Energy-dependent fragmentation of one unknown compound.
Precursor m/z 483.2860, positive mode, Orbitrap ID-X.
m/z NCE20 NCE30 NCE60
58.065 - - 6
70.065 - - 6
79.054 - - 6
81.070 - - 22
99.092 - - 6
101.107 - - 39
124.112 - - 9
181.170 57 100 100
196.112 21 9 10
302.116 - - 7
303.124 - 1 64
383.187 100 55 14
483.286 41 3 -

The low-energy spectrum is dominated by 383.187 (C24H23N4O+), the high-energy spectrum by 181.170 (C11H21N2+).
What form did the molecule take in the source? [M+H]+. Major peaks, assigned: 383.187 C24H23N4O+; 303.124 C18H15N4O+; 181.170 C11H21N2+; 101.107 C5H13N2+; 81.070 C6H9+. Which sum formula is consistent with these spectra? C29H34N6O. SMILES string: c1(-c2ccc(Oc3ccccc3)cc2)cn(C2CCC(N3CCN(C)CC3)CC2)c2ncnc(N)c12.
